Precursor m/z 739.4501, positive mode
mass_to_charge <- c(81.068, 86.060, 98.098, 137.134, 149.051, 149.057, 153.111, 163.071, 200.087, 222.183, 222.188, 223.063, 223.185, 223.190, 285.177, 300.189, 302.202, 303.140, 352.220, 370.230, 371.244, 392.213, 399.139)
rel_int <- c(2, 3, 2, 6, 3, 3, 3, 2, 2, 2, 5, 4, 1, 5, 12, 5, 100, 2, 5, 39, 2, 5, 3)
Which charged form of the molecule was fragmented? [2M+H]+. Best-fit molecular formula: C22H28FN3O. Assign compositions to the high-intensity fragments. 302.202 C18H25FN3+; 86.060 C4H8NO+. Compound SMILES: N#Cc1c(F)cccc1N1CCC(C2CCCCCN2C(=O)C2CC2)CC1. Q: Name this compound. 2-[4-(1-cyclopropanecarbonylazepan-2-yl)piperidin-1-yl]-6-fluorobenzonitrile. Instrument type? Bruker timsTOF Pro 2. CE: 60 eV. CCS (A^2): 254.4.
